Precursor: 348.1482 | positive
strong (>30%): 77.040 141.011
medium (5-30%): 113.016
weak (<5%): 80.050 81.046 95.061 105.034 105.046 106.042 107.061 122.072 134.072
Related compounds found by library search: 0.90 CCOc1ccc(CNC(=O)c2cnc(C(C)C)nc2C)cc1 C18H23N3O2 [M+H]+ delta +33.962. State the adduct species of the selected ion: [M+H]+. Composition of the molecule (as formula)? C18H22ClN3O2. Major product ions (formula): 141.011 C7H6ClO+; 113.016 C6H6Cl+; 77.040 C6H5+. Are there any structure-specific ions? 77.040 = phenyl. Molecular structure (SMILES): Oc1cc(Cl)cc(CNC2CCOC2c2cnn(CC3CC3)c2)c1. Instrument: Bruker timsTOF Pro 2. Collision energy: 60 eV. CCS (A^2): 192.5.
